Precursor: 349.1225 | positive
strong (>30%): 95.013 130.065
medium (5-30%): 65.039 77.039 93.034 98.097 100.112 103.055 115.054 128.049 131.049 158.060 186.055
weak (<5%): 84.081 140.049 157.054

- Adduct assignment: [M+H]+
- Mass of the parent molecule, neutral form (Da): 348.1144
- From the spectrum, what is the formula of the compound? C17H20N2O4S
- How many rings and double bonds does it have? 9
- Assigned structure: CC1CCN(S(=O)(=O)c2ccc(NC(=O)c3ccco3)cc2)CC1
- Instrument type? Bruker timsTOF Pro 2
- CE: 60 eV
- Collision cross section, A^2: 184.0
